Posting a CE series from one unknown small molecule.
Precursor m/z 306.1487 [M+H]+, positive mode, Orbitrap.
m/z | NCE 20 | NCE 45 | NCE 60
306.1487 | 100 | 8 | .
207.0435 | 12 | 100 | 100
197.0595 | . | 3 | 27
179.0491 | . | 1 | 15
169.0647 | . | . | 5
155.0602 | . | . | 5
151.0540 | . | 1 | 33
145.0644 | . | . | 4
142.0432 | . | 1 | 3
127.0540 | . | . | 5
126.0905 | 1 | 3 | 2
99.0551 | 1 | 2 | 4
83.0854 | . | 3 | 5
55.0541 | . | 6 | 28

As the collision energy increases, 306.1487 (C20H20NO2+) gives way to 207.0435 (C14H7O2+) as the dominant ion.
- Fragment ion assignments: 207.0435 C14H7O2+; 197.0595 C13H9O2+; 179.0491 C13H7O+; 151.0540 C12H7+; 55.0541 C4H7+
- what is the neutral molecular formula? C20H19NO2
- SMILES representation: CC1CCN(C(=O)c2ccc3c(c2)C(=O)c2ccccc2-3)CC1
